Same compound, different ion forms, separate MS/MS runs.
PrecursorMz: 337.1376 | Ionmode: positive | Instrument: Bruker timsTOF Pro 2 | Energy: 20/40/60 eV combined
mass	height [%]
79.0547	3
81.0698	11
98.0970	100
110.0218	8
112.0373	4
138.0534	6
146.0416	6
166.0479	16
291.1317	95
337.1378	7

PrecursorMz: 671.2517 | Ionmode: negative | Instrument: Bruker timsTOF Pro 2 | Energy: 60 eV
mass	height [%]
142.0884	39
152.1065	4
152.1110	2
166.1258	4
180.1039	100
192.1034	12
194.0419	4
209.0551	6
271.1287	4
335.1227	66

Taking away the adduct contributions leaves 336.1303 from 337.1376 as [M+H]+; 336.1295 from 671.2517 as [2M-H]-.
1. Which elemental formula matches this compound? C14H19F3N2O4
2. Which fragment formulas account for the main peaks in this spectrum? from the [M+H]+ precursor, 291.1317 C13H18F3N2O2+, 166.0479 C6H7F3NO+, 110.0218 C3H3F3N+, 98.0970 C6H12N+, 81.0698 C6H9+
3. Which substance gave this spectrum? 1-[5-oxo-1-(2,2,2-trifluoroethyl)pyrrolidine-3-amido]cyclohexane-1-carboxylic acid
4. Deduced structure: O=C(NC1(C(=O)O)CCCCC1)C1CC(=O)N(CC(F)(F)F)C1
